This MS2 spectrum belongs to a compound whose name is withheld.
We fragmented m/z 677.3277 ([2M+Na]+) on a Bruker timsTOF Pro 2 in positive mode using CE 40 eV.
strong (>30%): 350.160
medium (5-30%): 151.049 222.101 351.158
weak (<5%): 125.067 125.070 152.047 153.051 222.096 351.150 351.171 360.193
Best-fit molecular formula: C17H21N5O2
Structure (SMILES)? CCNC(=O)CNC(=O)Nc1c2c(nn1-c1ccccc1)CCC2
